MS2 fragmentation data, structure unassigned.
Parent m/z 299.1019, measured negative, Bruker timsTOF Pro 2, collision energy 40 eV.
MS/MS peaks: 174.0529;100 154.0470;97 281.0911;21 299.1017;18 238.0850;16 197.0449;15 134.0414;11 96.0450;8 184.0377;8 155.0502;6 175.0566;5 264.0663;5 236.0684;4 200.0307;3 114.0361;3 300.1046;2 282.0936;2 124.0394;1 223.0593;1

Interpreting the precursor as [M-H]- gives M = 299.1019 + 1.0073, i.e. 300.1092 Da.
Elemental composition C14H15F3N2O2 (+2.0 ppm, RDBE 7), picked from 42 formulas within 10 ppm.
Key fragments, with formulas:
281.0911 C14H12F3N2O-, loss of water (H2O)
238.0850 C13H11F3N-, loss of CH3NO2
184.0377 C9H5F3N-, loss of C5H9NO2
174.0529 C8H7F3N-, loss of C6H7NO2
154.0470 C8H6F2N-, loss of C6H8FNO2
134.0414 C8H5FN-, loss of C6H9F2NO2
96.0450 C5H6NO-, loss of C9H8F3NO
We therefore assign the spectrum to Cc1c(NC(=O)C2CCCC(=O)N2)cccc1C(F)(F)F, a compound of formula C14H15F3N2O2.
